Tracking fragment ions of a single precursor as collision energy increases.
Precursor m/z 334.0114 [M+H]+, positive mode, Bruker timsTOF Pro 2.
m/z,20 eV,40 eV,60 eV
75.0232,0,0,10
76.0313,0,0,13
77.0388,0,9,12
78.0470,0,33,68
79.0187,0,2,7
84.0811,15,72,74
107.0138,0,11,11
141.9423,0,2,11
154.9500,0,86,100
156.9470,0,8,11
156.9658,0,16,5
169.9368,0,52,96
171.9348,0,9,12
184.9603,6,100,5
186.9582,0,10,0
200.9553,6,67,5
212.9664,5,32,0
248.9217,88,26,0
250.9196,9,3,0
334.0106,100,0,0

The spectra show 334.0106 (C12H17BrNO3S+) as the strongest signal at low energy, with 154.9500 (C6H4Br+) taking its place at high energy.
1. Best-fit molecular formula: C12H16BrNO3S
2. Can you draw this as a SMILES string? c1(S(=O)(=O)N2CCCCC2)ccc(Br)c(OC)c1
